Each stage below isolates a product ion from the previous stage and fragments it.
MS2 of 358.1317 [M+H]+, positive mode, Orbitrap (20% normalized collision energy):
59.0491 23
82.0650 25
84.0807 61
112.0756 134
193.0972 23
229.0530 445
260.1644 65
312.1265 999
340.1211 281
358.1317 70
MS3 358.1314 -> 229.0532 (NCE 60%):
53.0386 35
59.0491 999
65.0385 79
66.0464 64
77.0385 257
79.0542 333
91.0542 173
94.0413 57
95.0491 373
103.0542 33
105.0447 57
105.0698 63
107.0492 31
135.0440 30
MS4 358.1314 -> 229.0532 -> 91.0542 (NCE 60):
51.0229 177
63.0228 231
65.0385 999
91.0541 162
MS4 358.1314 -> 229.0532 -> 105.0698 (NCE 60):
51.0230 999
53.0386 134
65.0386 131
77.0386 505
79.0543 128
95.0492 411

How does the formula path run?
C16H24NO6S+ -(C6H11NO2)-> C10H13O4S+ -(C3H6O4S)-> C7H7+
C16H24NO6S+ -(C6H11NO2)-> C10H13O4S+ -(C2H4O4S)-> C8H9+
formula	C16H23NO6S
smiles	COCCOc1ccc(S(=O)(=O)N2CCCC(C(=O)O)C2)cc1C
